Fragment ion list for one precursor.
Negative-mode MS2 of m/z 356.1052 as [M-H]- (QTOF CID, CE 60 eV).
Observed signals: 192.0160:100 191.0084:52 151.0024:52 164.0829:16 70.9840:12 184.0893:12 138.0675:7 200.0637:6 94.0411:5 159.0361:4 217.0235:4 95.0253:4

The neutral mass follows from [M-H]- as 356.1052 + 1.0073 = 357.1125 Da.
Formula: C16H18F3N3OS, +0.6 ppm, RDBE 8 (one of 90 candidates at 10 ppm).
Fragment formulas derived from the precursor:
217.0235 C11H6FN2S-, loss of C5H11F2NO
192.0160 C9H5FN2S-, loss of C7H12F2NO
191.0084 C9H4FN2S-, loss of C7H13F2NO
Match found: C16H18F3N3OS / CCCN(CC(=O)Nc1nc(-c2ccc(F)cc2)cs1)CC(F)F
